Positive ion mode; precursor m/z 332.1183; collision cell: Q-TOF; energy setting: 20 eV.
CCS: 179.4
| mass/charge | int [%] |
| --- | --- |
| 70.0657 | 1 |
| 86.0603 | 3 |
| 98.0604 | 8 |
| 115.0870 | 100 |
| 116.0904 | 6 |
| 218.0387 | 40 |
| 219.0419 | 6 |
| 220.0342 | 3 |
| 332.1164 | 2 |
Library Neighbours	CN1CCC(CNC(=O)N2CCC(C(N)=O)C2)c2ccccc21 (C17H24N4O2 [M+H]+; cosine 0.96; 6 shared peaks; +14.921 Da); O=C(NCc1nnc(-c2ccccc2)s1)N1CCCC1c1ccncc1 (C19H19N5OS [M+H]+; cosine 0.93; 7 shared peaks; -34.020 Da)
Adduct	[M+H]+
Formula	C15H17N5O2S
Groups	amide, urea, benzene ring, pyrrolidine
Smiles	NC(=O)C1CCN(C(=O)Nc2nnc(Cc3ccccc3)s2)C1
